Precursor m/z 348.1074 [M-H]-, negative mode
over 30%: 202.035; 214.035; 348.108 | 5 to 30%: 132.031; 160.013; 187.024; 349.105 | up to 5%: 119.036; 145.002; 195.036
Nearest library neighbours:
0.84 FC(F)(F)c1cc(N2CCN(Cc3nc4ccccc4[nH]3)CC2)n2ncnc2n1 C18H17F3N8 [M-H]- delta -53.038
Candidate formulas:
C16H14F3N5O (-1.1 ppm), C15H18F3NO5 (+2.8 ppm), C17H19NO7 (-4.2 ppm), C13H24ClN5S2 (-4.3 ppm), C15H19ClF3N3O (-6.3 ppm); 82 CHNOPSFCl formulas within 10 ppm
What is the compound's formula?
C16H14F3N5O
Connectivity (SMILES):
c1nc2nc(C(F)(F)F)cc(NCC3CCOc4ccccc43)n2n1
Instrument:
Bruker timsTOF Pro 2
Which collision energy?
20/40/60 eV combined
Collision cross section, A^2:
190.0
